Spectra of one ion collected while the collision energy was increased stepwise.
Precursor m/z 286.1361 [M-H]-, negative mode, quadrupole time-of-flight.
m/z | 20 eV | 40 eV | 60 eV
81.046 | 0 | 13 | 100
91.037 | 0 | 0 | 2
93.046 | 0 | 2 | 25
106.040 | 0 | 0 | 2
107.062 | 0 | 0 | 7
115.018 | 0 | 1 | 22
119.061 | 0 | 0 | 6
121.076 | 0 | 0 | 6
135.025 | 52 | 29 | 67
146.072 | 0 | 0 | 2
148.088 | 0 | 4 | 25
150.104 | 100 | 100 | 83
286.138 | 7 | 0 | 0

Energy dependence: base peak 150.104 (C8H12N3-) at low CE -> 81.046 (C4H5N2-) at high CE.
Neutral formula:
C16H18FN3O
State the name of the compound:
2-(3-fluorophenyl)-1-[3-(1H-pyrazol-5-yl)piperidin-1-yl]ethan-1-one
Inferred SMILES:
O=C(Cc1cccc(F)c1)N1CCCC(c2ccn[nH]2)C1
